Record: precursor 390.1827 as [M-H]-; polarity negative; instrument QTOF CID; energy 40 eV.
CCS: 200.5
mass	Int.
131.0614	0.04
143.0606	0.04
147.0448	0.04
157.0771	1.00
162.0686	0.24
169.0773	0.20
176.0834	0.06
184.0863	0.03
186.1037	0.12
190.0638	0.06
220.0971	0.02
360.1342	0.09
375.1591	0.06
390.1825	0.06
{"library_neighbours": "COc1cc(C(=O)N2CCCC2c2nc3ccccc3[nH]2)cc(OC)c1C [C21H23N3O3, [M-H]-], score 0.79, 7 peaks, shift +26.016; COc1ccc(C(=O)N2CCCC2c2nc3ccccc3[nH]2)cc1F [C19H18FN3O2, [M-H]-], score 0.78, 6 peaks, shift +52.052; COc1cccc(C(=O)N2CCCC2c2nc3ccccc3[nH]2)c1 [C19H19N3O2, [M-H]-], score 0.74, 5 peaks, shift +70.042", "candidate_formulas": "C23H25N3O3 (+1.0 ppm), C16H31ClN5O2P (-1.1 ppm), C18H34ClN3S2 (+4.4 ppm), C13H29N9OS2 (-9.4 ppm); 78 CHNOPSFCl formulas within 10 ppm", "formula": "C23H25N3O3", "neutral_losses": "CH3 (a methyl radical) to 375.1591", "rdbe": "13", "smiles": "CC=Cc1cc(C(=O)N2CCCC2c2nc3ccccc3[nH]2)cc(OC)c1OC", "name": "2-{1-[3,4-dimethoxy-5-(prop-1-en-1-yl)benzoyl]pyrrolidin-2-yl}-1H-1,3-benzodiazole"}
